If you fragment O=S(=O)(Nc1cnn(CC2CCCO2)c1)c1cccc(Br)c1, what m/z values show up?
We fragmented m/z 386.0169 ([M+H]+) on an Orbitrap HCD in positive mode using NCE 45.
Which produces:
43.0179 99 C2H3O+
55.0542 18 C4H7+
57.0335 6 C3H5O+
57.0699 45 C4H9+
67.0542 100 C5H7+
68.0494 6
69.0447 11 C3H5N2+
71.0491 53 C4H7O+
82.0399 22 C3H4N3+
83.0482 8
84.0807 33
85.0647 80 C5H9O+
96.0556 74 C4H6N3+
112.0756 71
122.0712 59 C6H8N3+
160.0757 19
166.0975 26 C8H12N3O+
167.1054 21 C8H13N3O+
204.1020 7
232.0970 18
